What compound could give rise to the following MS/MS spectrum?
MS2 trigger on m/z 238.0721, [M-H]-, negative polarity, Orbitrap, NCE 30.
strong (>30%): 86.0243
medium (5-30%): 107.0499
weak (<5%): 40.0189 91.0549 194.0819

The [M-H]- assignment implies a neutral mass of 238.0721 + 1.0073 = 239.0794 Da.
My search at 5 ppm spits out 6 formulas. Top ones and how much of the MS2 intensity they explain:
C11H13NO5 0.0 ppm, 100%
C7H9F4N5 -0.1 ppm, 2%
C9H15F2NO2S +0.9 ppm, 100%
C6H14ClN5O3 +3.6 ppm, 93%
C8H14FNO6 -4.8 ppm, 92%
Tie-break: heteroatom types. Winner C11H13NO5 (0.0 ppm, RDBE 6); runner-up C9H15F2NO2S needs more element kinds.
With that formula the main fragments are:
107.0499 C7H7O-, loss of C4H5NO4
86.0243 C3H4NO2-, loss of C8H8O3
For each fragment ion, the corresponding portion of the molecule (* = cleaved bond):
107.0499 *OCc1ccccc1
Answer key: Dl-tboa (C11H13NO5); SMILES NC(C(=O)O)C(OCc1ccccc1)C(=O)O
